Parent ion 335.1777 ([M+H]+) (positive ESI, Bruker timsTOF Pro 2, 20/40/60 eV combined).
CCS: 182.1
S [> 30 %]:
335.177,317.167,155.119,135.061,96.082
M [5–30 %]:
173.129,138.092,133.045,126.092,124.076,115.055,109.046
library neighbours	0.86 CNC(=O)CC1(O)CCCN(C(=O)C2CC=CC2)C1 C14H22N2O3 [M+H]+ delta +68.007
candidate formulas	C8H24F2N8O2S (-2.0 ppm), C18H23FN2O3 (+3.4 ppm), C8H21F3N8O3 (+4.6 ppm); 40 CHNOPSFCl formulas within 10 ppm
formula	C18H23FN2O3
fragments	317.167 C18H22FN2O2+; 155.119 C8H15N2O+; 96.082 C6H10N+
groups	amide, alcohol, benzene ring, piperidine, aryl fluoride
smiles	CNC(=O)CC1(O)CCCN(C(=O)CC=Cc2ccc(F)cc2)C1
